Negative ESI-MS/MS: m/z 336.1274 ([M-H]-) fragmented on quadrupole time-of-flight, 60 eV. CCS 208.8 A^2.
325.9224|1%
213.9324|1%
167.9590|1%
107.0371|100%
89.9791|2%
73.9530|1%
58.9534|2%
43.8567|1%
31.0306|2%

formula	C17H23NO4S
precursor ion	C17H22NO4S-
smiles	CC(C)Oc1ccc(NC(=O)C2CC23CCS(=O)(=O)CC3)cc1
